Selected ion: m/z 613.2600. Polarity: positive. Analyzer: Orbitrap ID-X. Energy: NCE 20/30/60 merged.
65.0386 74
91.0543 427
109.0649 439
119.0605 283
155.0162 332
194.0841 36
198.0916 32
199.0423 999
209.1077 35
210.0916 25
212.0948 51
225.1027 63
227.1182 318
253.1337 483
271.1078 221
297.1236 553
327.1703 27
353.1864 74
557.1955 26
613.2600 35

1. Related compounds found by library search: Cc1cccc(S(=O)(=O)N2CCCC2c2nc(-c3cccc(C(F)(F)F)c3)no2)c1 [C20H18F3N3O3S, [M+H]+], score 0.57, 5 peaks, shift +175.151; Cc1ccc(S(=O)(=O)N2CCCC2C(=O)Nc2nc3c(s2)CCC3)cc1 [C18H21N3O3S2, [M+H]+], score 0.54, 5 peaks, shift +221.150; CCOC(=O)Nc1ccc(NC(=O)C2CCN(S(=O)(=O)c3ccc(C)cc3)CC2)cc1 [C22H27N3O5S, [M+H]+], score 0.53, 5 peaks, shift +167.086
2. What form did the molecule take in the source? [M+H]+
3. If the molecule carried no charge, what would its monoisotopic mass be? 612.2505
4. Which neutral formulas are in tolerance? C28H31F3N10O3 (-0.9 ppm), C35H43Cl2FN2S (+3.1 ppm), C32H40N2O8S (+3.6 ppm), C24H45ClF3N2O8P (-4.4 ppm), C24H50ClO11PS (+4.5 ppm); 339 CHNOPSFCl formulas within 5 ppm
5. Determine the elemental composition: C32H40N2O8S
6. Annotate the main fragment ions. 353.1864 C21H25N2O3+, 297.1236 C17H17N2O3+, 271.1078 C15H15N2O3+, 253.1337 C16H17N2O+, 227.1182 C14H15N2O+, 199.0423 C9H11O3S+, 155.0162 C7H7O2S+, 91.0543 C7H7+
7. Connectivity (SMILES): Cc1ccc(S(=O)(=O)OCCOCCOCCOc2ccc(C=Cc3ccc(N(C)C(=O)OC(C)(C)C)cc3)cn2)cc1
